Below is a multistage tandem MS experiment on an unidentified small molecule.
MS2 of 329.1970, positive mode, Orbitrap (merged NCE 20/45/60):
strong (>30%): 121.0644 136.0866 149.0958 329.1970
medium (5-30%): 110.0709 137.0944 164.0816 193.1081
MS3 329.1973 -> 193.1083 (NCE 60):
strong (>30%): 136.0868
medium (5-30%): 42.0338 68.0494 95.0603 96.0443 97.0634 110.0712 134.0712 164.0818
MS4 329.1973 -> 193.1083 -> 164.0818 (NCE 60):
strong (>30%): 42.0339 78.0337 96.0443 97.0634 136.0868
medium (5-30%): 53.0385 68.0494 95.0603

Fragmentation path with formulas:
C18H25N4O2+ -(C9H12O)-> C9H13N4O+ -(CH3N)-> C8H10N3O+
Ionization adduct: [M+H]+. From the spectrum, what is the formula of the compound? C18H24N4O2. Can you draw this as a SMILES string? CCOc1ccccc1CCNC(=O)C1CCc2nc(C)nn2C1.
